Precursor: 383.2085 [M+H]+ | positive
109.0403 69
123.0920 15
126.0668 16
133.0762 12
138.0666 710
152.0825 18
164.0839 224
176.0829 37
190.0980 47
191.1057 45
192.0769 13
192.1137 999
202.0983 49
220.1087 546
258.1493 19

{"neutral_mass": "382.2005", "candidate_formulas": "C14H26N10OS (+0.1 ppm), C20H34Cl2F2 (+1.7 ppm), C21H26N4O3 (+1.9 ppm); 62 CHNOPSFCl formulas within 10 ppm", "formula": "C21H26N4O3", "fragments": "220.1087 C11H14N3O2+, 202.0983 C11H12N3O+, 192.1137 C10H14N3O+, 190.0980 C10H12N3O+, 176.0829 C9H10N3O+, 138.0666 C6H8N3O+, 109.0403 C5H5N2O+", "smiles": "c1cc(OC)nc(N2CCC(C(=O)N3CC(CC)Oc4ccccc43)CC2)n1", "name": "2-ethyl-4-[1-(4-methoxypyrimidin-2-yl)piperidine-4-carbonyl]-3,4-dihydro-2H-1,4-benzoxazine", "instrument": "Bruker timsTOF Pro 2", "collision_energy": "40 eV", "ccs": "192.3"}
